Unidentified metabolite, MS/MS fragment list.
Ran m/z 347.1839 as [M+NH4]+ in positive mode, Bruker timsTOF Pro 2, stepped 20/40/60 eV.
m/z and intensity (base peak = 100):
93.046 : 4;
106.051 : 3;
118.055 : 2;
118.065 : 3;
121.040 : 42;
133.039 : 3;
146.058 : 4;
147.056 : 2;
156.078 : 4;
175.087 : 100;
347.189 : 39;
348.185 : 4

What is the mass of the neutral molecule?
329.1488
Formula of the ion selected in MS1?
C16H23N6O3+
MolecularFormula:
C16H19N5O3
Double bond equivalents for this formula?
10
Predicted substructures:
secondary amine; furan; pyrazole
Putative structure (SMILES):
c1(C2OCCC2NCc2nnc(-c3ccco3)o2)cnn(C)c1C
Compound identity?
(2R,3S)-2-(1,5-dimethyl-1H-pyrazol-4-yl)-N-{[5-(furan-2-yl)-1,3,4-oxadiazol-2-yl]methyl}oxolan-3-amine
